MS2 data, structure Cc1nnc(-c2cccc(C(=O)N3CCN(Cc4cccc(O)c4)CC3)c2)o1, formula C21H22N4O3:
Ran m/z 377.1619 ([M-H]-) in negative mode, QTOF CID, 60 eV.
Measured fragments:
MAJOR (30-100%): m/z 106.042
MODERATE (5-30%): m/z 82.030 [C4H4NO-]; 102.036 [C7H4N-]; 134.061 [C8H8NO-]; 146.061 [C9H8NO-]; 167.061 [C11H7N2-]; 171.057 [C10H7N2O-]; 214.100 [C12H12N3O-]
MINOR (0-5%): m/z 119.048; 131.034; 131.038; 132.047 [C8H6NO-]; 134.072; 148.040; 156.069; 157.037; 159.056 [C9H7N2O-]; 202.072; 318.123 [C19H16N3O2-]; 320.137
